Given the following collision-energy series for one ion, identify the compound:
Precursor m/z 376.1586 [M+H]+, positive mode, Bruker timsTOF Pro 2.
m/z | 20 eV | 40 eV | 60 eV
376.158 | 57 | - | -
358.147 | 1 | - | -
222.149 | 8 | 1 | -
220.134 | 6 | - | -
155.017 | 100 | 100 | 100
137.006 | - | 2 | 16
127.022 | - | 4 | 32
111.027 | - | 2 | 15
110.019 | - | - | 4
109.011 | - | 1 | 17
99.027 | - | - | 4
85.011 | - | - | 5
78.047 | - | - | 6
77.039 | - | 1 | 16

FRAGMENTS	155.017 C7H7O2S+, 137.006 C7H5OS+, 127.022 C6H7OS+, 111.027 C6H7S+, 109.011 C6H5S+, 77.039 C6H5+
FORMULA	C20H25NO4S
SMILES	Cc1sc(C(=O)O)cc1CN1CC(COc2ccccc2)OC(C)(C)C1
NAME	4-{[2,2-dimethyl-6-(phenoxymethyl)morpholin-4-yl]methyl}-5-methylthiophene-2-carboxylic acid
